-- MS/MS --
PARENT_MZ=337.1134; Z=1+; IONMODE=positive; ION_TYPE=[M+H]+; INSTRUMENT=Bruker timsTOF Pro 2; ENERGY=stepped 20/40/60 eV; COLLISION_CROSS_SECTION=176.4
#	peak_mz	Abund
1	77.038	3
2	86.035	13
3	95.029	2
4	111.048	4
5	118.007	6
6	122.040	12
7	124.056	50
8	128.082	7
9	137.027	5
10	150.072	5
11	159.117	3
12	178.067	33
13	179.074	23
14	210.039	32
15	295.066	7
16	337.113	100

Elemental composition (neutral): C15H17FN4O2S
What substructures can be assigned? lactam; phenol; thioether; benzene ring; aryl fluoride
Predicted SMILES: CCCn1c(O)nnc1SC1CCN(c2ccccc2F)C1=O
Compound: 1-(2-fluorophenyl)-3-[(5-hydroxy-4-propyl-4H-1,2,4-triazol-3-yl)sulfanyl]pyrrolidin-2-one
